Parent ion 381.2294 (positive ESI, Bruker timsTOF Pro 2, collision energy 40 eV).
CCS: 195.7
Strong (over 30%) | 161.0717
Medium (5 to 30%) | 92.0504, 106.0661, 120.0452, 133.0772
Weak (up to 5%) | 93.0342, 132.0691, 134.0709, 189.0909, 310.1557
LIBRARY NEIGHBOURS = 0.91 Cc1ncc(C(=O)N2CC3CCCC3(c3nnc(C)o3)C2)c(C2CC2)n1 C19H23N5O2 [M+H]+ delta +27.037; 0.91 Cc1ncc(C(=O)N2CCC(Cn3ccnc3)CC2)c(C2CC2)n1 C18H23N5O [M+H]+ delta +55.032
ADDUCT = [M+H]+
CANDIDATE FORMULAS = C13H30FN8O2P (+2.1 ppm), C22H28N4O2 (+2.4 ppm), C19H29F5N2 (-7.8 ppm), C12H32N10S2 (-8.3 ppm), C10H25F5N10 (+9.8 ppm); 44 CHNOPSFCl formulas within 10 ppm
FORMULA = C22H28N4O2
FRAGMENTS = 310.1557 C18H20N3O2+; 161.0717 C9H9N2O+; 133.0772 C8H9N2+; 120.0452 C7H6NO+; 106.0661 C7H8N+; 92.0504 C6H6N+
SMILES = COc1ccccc1C(CNC(=O)c1cnc(C)nc1C1CC1)N1CCCC1
